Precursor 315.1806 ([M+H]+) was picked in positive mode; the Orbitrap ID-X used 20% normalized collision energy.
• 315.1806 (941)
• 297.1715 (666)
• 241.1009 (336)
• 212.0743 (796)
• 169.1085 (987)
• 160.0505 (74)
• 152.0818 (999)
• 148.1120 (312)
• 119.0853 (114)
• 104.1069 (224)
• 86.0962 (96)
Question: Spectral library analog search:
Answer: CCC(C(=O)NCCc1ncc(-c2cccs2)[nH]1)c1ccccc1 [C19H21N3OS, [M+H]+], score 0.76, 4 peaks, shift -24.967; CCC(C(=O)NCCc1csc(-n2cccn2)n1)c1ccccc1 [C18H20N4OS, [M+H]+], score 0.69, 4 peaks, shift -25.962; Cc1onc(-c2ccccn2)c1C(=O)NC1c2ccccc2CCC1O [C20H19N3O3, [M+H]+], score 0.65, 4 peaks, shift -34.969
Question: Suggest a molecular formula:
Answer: C17H22N4O2
Question: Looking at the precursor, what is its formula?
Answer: C17H23N4O2+
Question: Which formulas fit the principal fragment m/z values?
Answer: 297.1715 C17H21N4O+; 169.1085 C7H13N4O+; 152.0818 C7H10N3O+
Question: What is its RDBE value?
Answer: 9
Question: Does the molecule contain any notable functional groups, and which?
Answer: amide; benzene ring
Question: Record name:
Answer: rac-2-(3,4-dimethylphenyl)-N-[(3R,4R)-4-(5-methyl-1H-1,2,4-triazol-3-yl)oxolan-3-yl]acetamide
Question: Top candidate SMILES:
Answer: c1(CC(=O)NC2COCC2c2n[nH]c(C)n2)ccc(C)c(C)c1
